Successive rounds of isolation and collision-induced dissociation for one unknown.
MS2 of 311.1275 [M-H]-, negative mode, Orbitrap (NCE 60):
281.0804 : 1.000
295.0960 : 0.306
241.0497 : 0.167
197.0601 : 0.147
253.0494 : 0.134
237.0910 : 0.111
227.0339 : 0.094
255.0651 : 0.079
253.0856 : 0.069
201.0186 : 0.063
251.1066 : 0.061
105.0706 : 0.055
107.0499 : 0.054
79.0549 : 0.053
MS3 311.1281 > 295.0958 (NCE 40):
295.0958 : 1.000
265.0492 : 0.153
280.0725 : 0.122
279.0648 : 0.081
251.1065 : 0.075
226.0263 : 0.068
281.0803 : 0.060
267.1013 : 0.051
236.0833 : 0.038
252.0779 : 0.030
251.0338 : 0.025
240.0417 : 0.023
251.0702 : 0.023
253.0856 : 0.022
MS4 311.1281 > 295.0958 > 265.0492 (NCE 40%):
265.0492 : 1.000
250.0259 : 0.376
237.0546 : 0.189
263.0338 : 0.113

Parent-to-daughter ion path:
C19H19O4- -(CH4)-> C18H15O4- -(C2H6)-> C16H9O4-
Give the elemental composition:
C19H20O4
Structure, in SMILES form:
C=CC(C)(C)c1c2c(c(O)c3ccc(=O)oc13)C=CC(C)(C)O2
Name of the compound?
nor-Dentatin
